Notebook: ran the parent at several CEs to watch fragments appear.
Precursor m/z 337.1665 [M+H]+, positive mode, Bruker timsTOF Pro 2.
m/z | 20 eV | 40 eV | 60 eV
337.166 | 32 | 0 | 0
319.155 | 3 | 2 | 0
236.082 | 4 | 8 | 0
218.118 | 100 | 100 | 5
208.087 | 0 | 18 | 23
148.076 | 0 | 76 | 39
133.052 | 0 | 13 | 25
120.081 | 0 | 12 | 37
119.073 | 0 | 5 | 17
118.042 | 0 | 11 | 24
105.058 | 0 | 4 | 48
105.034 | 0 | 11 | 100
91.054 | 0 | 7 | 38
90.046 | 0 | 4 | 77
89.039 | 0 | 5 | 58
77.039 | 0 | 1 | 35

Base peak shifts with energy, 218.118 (C13H16NO2+) first, then 105.034 (C7H5O+) at the top of the ramp.
Question: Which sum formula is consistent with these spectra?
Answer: C19H20N4O2
Question: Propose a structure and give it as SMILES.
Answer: CC(C)C(=O)N(C)Cc1ccc(C(=O)Nc2ccc(C#N)cn2)cc1
Question: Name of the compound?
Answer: N-(5-cyanopyridin-2-yl)-4-[(N,2-dimethylpropanamido)methyl]benzamide
